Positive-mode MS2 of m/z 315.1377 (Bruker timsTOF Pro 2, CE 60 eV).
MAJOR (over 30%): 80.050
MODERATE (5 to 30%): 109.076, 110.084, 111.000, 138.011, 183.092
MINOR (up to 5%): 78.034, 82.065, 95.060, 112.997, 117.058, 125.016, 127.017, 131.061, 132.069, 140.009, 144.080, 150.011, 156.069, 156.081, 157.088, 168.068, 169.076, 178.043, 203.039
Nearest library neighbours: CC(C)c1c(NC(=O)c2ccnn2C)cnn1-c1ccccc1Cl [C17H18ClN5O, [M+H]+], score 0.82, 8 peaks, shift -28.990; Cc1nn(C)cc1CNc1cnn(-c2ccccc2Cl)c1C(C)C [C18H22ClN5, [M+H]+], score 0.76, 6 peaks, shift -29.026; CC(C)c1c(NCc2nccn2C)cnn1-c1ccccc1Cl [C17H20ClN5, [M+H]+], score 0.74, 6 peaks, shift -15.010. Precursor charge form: [M+H]+. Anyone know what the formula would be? C17H19ClN4. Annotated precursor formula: C17H20ClN4+. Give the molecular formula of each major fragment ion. 183.092 C12H11N2+, 169.076 C11H9N2+, 111.000 C6H4Cl+, 110.084 C6H10N2+, 109.076 C6H9N2+, 95.060 C5H7N2+, 80.050 C5H6N+, 78.034 C5H4N+. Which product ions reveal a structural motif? 125.016 = chlorobenzyl. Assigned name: 1-(2-chlorophenyl)-5-(propan-2-yl)-N-[(1H-pyrrol-3-yl)methyl]-1H-pyrazol-4-amine. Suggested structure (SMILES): CC(C)c1c(NCc2cc[nH]c2)cnn1-c1ccccc1Cl.
